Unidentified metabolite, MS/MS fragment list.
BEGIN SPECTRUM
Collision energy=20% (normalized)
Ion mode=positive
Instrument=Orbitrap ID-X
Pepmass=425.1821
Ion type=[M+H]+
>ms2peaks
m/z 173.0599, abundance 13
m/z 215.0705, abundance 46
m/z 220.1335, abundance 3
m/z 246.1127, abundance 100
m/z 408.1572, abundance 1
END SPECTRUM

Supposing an [M+H]+ ion, M works out to 425.1821 - 1.0073 = 424.1748 Da.
Only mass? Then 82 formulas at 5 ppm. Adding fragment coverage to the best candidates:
C22H24N4O5 +0.4 ppm, 100%
C13H26F2N10S2 -0.7 ppm, 100%
C15H24N10O3S -1.3 ppm, 100%
Tied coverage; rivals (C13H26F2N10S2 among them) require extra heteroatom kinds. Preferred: C22H24N4O5, +0.4 ppm, RDBE 13.
Formulas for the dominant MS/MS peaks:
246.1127 C14H16NO3+, loss of C8H9N3O2
220.1335 C13H18NO2+, loss of C9H7N3O3
215.0705 C13H11O3+, loss of C9H14N4O2
173.0599 C11H9O2+, loss of C11H16N4O3
Matched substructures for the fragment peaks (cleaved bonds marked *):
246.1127 *C(=O)C1CCC(=O)N(C)C1c1ccc(OC)cc1
220.1335 *C1CCC(=O)N(C)C1c1ccc(OC)cc1
Formula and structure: C22H24N4O5; O=C(NC(N)=O)c1cccc(NC(=O)C2CCC(=O)N(C)C2c2ccc(OC)cc2)c1
